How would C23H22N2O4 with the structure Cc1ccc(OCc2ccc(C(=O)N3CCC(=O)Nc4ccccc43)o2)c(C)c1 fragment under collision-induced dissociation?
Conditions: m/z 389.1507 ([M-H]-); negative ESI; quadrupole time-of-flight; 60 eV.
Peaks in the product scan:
strong (>30%): 117.0459 159.0566 132.0334
medium (5-30%): 133.0406 170.0621 121.0661 131.0607
weak (<5%): 142.0659 211.0509 239.0470 161.0714 225.0703
CCS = 190.8
